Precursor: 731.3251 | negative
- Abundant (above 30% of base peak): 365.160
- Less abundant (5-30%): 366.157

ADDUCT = [2M-H]-
NEUTRAL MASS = 366.1667
FORMULA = C18H21F3N4O
PRECURSOR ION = C36H41F6N8O2-
INSTRUMENT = Bruker timsTOF Pro 2
COLLISION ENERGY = stepped 20/40/60 eV
CCS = 263.1
